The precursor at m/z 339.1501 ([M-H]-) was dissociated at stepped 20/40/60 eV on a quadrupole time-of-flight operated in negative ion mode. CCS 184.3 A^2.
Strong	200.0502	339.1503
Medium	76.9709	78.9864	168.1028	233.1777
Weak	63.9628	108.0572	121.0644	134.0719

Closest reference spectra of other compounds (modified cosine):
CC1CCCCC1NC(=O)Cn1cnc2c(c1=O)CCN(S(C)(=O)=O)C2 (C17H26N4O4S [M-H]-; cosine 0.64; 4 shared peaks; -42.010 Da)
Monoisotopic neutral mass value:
340.1569
Formulas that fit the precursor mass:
C15H30ClO4P (+1.0 ppm), C15H24N4O3S (+1.4 ppm), C16H25N2O4P (+6.4 ppm); 46 CHNOPSFCl formulas within 10 ppm
Which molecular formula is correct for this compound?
C15H24N4O3S
What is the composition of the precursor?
C15H23N4O3S-
Predicted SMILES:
CC1CCCCC1NC(=O)CS(=O)(=O)c1nnc(C2CC2)n1C
